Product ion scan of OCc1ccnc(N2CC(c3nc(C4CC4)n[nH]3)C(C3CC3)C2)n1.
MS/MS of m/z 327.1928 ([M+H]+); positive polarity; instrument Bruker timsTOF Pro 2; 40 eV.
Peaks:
# Major [> 30 %]
136.0870,138.0671,148.0880,190.1347,200.1194,202.1348,218.1294
# Moderate [5–30 %]
110.0721,120.0569,122.0724,158.0718,160.0880,171.0799,172.0868,174.1036,176.0840,186.1028,188.1191,204.1137,327.1931
Collision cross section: 184.3
